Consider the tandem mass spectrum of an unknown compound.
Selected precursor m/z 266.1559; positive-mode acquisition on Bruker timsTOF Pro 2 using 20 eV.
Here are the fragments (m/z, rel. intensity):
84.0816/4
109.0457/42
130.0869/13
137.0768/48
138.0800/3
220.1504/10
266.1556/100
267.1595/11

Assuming [M+H]+, what neutral mass results? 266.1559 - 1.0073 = 265.1486 Da.
Of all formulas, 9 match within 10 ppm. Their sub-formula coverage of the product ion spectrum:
C15H20FNO2 +3.1 ppm, 90%
C8H17F2N7O +8.9 ppm, 42%
C12H24FNO2S -9.6 ppm, 21%
Since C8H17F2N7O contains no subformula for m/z 220.1504, and C15H20FNO2 yields C14H19FN+, the latter is preferred.
The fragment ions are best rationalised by C15H20FNO2 (delta +3.1 ppm, RDBE 6).
Sub-formulas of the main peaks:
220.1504 C14H19FN+, loss of formic acid (or H2O + CO) (CH2O2)
137.0768 C9H10F+, loss of C6H11NO2
130.0869 C6H12NO2+, loss of C9H9F
109.0457 C7H6F+, loss of C8H15NO2; fluorobenzyl
84.0816 C5H10N+, loss of C10H11FO2; tetrahydropyridinium (piperidine type)
All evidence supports C15H20FNO2 with the connectivity CC(CN1CCCCC1C(=O)O)c1ccc(F)cc1.
